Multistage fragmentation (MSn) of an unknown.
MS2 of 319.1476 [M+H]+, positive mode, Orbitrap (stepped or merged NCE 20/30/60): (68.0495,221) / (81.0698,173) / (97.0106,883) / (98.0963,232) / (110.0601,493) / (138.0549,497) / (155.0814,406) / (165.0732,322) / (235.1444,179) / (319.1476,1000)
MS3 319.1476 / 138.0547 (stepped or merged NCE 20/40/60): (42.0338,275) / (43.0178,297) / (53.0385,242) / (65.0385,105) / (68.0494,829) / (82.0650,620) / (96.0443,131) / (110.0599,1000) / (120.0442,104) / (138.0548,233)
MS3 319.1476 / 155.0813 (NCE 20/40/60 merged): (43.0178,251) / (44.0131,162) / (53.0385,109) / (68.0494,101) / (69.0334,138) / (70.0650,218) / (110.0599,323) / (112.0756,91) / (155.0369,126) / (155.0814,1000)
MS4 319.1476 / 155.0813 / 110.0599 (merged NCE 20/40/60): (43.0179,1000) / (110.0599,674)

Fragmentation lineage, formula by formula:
C17H23N2O2S+, minus C10H15NS gives C7H8NO2+
C17H23N2O2S+, minus C10H12S gives C7H11N2O2+, minus CH3NO gives C6H8NO+
1. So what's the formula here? C17H22N2O2S
2. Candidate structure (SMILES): Cc1noc(C)c1CC(=O)NCC1(c2cccs2)CCCC1
